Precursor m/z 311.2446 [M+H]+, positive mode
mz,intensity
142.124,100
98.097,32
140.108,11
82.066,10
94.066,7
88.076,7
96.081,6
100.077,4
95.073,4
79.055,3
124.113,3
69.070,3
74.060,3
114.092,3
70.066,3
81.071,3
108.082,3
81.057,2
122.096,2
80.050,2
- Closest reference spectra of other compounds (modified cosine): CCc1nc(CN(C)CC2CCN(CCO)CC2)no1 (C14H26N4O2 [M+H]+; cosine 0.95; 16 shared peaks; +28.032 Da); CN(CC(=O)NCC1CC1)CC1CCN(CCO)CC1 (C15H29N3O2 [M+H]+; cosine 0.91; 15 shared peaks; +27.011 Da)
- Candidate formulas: C9H30N10S (-0.8 ppm), C16H30N4O2 (+1.4 ppm), C11H31ClN8 (+4.2 ppm), C9H27FN10O (+6.4 ppm), C14H29F3N4 (+9.3 ppm); 6 CHNOPSFCl formulas within 10 ppm
- Based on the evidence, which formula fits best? C16H30N4O2
- SMILES: CN(Cc1noc(C(C)(C)C)n1)CC1CCN(CCO)CC1
- Which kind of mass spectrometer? Bruker timsTOF Pro 2
- CE: 60 eV
- Collision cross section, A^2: 173.8
